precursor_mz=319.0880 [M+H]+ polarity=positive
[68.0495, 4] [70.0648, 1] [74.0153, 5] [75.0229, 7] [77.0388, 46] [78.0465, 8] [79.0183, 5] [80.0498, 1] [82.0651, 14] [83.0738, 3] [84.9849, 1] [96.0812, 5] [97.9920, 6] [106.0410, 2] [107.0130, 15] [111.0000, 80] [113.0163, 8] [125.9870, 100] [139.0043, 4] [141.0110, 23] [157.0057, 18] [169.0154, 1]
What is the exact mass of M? 318.0805. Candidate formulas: C13H19ClN2O3S (+0.7 ppm), C8H20Cl2N6OS (+3.4 ppm), C9H18ClF2N4O2P (-5.3 ppm), C15H20Cl2O3 (+5.6 ppm); 75 CHNOPSFCl formulas within 10 ppm. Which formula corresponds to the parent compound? C13H19ClN2O3S. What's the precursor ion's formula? C13H20ClN2O3S+. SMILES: CNCC1CCN(S(=O)(=O)c2ccc(OC)c(Cl)c2)C1. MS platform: Bruker timsTOF Pro 2. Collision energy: 60 eV. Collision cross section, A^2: 174.2.
